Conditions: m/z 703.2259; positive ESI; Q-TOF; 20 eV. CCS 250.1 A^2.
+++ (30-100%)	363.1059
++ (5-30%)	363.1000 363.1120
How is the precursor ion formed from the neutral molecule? [2M+Na]+. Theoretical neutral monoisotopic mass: 340.1172. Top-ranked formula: C17H16N4O4. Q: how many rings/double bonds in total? 12.
